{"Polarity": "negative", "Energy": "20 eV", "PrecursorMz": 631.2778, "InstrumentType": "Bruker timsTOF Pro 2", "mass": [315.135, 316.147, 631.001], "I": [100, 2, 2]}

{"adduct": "[2M-H]-", "neutral_mass": "316.1423", "formula": "C17H20N2O4"}
